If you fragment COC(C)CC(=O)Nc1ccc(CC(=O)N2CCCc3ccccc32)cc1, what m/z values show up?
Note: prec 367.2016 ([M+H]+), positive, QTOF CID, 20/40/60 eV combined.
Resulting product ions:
[106.0657,100] <C7H8N+>
[267.1500,94] <C17H19N2O+>
[134.0970,37] <C9H12N+>
[367.2024,16] <C22H27N2O3+>
[132.0450,13] <C8H6NO+>
[335.1758,11] <C21H23N2O2+>
[293.1288,10] <C18H17N2O2+>
[174.0919,8] <C11H12NO+>
